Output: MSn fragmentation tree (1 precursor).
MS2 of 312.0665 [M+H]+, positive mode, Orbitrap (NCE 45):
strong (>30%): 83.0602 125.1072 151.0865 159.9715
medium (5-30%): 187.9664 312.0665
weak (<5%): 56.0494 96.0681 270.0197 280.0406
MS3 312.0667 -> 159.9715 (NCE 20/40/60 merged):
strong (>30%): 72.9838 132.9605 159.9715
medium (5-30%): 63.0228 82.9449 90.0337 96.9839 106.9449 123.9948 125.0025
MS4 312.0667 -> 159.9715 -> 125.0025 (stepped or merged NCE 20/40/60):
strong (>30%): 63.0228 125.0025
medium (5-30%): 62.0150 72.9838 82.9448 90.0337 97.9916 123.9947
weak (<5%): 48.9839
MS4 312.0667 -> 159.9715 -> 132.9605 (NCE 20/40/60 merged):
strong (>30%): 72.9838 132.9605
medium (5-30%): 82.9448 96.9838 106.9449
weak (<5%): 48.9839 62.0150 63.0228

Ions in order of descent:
C14H16Cl2N3O+ -(C8H12N2O)-> C6H4Cl2N+ -(Cl)-> C6H4ClN+
C14H16Cl2N3O+ -(C8H12N2O)-> C6H4Cl2N+ -(CHN)-> C5H3Cl2+
formula	C14H15Cl2N3O
smiles	C(=O)(Nc1cccc(Cl)c1Cl)c1cc(CCC)nn1C
